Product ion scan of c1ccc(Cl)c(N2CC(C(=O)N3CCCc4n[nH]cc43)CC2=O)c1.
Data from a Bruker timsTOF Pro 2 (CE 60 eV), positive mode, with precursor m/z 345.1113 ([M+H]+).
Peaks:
77.0392,35% "C6H5+";
95.0610,2% "C5H7N2+";
96.0561,8% "C4H6N3+";
97.0766,7% "C5H9N2+";
104.0500,6% "C7H6N+";
105.0577,5% "C7H7N+";
107.0610,3% "C6H7N2+";
110.9999,2% "C6H4Cl+";
112.0077,3% "C6H5Cl+";
122.0718,3% "C6H8N3+";
124.0875,29% "C6H10N3+";
130.0657,3% "C9H8N+";
138.0111,3% "C7H5ClN+";
140.0264,100% "C7H7ClN+";
178.0980,14% "C9H12N3O+"
CCS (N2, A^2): 181.7
